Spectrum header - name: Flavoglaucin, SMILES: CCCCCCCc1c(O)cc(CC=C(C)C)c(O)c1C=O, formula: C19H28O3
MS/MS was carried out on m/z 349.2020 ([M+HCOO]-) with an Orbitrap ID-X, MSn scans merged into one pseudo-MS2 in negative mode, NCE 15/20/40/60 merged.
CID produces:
44.9978	43
93.0345	45	C6H5O-
121.0294	180	C7H5O2-
135.0451	115	C8H7O2-
149.0243	117	C8H5O3-
161.0607	36	C10H9O2-
163.0399	47	C9H7O3-
204.0784	420	C12H12O3-
218.0940	26	C13H14O3-
219.1382	76	C14H19O2-
220.1461	25	C14H20O2-
275.2000	196	C18H27O2-
303.1946	999	C19H27O3-
